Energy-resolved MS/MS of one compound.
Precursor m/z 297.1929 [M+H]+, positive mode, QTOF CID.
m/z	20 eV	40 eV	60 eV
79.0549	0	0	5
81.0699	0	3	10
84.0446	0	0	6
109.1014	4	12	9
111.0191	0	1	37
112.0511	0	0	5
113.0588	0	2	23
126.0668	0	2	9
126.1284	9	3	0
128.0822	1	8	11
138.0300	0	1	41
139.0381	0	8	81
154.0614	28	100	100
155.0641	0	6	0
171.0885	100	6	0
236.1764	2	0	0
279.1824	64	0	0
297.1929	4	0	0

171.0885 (C6H11N4O2+) dominates at low energy and 154.0614 (C6H8N3O2+) at high energy.
Deduce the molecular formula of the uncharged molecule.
C14H24N4O3
Structure, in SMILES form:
COc1cc(NC(=O)NCC2(O)CCC(C)CC2)nn1C
